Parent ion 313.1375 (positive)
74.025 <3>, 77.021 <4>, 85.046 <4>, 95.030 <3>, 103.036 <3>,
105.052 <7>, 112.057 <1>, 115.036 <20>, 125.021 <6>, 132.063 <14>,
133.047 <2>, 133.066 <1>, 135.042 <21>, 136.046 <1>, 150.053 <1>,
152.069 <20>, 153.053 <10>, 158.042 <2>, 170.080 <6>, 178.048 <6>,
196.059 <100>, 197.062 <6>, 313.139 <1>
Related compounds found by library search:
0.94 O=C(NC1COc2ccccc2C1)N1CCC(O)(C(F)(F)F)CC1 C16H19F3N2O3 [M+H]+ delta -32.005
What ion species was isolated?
[M+H]+
Neutral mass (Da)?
312.1297
Based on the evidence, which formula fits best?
C12H19F3N2O4
Major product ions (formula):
196.059 C7H9F3NO2+; 152.069 C6H9F3N+; 135.042 C6H6F3+
Ring/double-bond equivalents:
3
What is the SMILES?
C(F)(F)(F)C1(O)CCN(C(=O)NCC2COCCO2)CC1
Instrument:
Bruker timsTOF Pro 2
Energy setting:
40 eV
CCS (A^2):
167.3
